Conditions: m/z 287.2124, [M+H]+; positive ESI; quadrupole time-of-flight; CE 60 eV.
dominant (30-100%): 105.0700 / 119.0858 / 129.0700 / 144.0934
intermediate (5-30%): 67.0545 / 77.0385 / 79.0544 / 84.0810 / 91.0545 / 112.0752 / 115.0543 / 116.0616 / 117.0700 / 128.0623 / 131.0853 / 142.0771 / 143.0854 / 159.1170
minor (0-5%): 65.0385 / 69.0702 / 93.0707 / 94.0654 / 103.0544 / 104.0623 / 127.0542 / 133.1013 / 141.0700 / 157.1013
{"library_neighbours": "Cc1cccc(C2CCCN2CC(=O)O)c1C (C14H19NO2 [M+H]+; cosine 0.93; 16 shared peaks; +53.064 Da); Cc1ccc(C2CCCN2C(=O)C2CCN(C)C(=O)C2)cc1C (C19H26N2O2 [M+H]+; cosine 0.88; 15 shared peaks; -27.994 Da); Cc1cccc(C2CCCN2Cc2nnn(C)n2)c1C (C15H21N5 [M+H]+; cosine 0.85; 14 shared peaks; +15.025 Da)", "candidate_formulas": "C18H26N2O (+2.1 ppm), C17H31ClO (-4.3 ppm), C11H23FN8 (+7.5 ppm); 8 CHNOPSFCl formulas within 10 ppm", "formula": "C18H26N2O", "precursor_ion": "C18H27N2O+", "smiles": "Cc1ccc(C2CCCN2C(=O)C2CCC(N)C2)cc1C"}
